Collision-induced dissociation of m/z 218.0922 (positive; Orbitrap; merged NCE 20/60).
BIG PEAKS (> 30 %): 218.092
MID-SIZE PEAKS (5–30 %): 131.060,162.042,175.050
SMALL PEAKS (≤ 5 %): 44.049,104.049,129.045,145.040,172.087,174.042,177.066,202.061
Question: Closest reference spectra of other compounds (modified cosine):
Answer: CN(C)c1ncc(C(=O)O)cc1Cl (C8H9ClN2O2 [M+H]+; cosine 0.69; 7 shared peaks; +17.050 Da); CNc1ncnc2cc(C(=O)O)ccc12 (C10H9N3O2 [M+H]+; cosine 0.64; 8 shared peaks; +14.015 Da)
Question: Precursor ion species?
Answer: [M+H]+
Question: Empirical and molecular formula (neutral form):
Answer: C11H11N3O2
Question: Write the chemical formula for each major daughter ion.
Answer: 202.061 C10H8N3O2+, 175.050 C9H7N2O2+, 131.060 C8H7N2+, 129.045 C8H5N2+, 44.049 C2H6N+
Question: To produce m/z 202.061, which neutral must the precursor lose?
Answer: CH4
Question: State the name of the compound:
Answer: 4-(dimethylamino)quinazoline-7-carboxylic acid
Question: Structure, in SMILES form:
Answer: CN(C)c1ncnc2cc(C(=O)O)ccc12
